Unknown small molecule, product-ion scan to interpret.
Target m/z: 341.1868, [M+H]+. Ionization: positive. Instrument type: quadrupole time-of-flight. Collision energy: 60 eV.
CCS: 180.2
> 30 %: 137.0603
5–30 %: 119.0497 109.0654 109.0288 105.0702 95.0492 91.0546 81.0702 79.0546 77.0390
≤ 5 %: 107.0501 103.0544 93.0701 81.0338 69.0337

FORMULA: C20H24N2O3
SMILES: CC(C)c1ccoc1C(=O)N1CCCNC(=O)C1Cc1ccccc1
NAME: 3-benzyl-4-[3-(propan-2-yl)furan-2-carbonyl]-1,4-diazepan-2-one
